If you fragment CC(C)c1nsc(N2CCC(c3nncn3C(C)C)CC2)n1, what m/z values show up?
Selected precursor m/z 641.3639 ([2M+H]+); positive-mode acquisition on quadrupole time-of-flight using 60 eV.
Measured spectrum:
279.139 999 = C12H19N6S+
321.186 585 = C15H25N6S+
210.080 100
193.145 73 = C10H17N4+
183.070 58
178.109 21
CCS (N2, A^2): 244.7
